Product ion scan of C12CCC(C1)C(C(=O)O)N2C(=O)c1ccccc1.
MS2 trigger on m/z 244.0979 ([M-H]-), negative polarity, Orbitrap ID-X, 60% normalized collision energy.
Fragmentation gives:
Tall (30-100%): 52.0188. Medium (5-30%): 41.9981 [CNO-] 44.0137 [CH2NO-] 119.0497 157.0525 [C10H7NO-]. Short (0-5%): 170.0599 [C11H8NO-] 198.0921 [C13H12NO-].
